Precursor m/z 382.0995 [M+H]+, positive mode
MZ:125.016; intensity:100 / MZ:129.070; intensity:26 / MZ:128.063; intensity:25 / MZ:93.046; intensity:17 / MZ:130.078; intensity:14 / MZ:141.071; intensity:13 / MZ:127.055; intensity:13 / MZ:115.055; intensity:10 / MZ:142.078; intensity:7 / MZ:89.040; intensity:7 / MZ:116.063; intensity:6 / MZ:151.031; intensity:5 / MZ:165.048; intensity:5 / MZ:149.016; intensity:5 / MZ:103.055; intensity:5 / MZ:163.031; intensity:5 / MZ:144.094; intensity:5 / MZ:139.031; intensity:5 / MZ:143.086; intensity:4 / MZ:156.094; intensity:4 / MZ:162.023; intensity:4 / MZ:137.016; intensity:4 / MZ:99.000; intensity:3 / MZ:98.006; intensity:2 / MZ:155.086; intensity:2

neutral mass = 381.0914
formula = C17H20ClN3O3S
precursor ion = C17H21ClN3O3S+
fragments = 130.078 C10H10+; 129.070 C10H9+; 128.063 C10H8+; 125.016 C7H6Cl+; 93.046 C5H5N2+
diagnostic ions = 125.016 = chlorobenzyl
name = 2-({[4-(3-chlorophenyl)oxan-4-yl]methyl}amino)pyridine-3-sulfonamide
smiles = O=S(N)(=O)c1cccnc1NCC1(c2cccc(Cl)c2)CCOCC1
instrument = Bruker timsTOF Pro 2
collision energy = 60 eV
ccs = 181.6
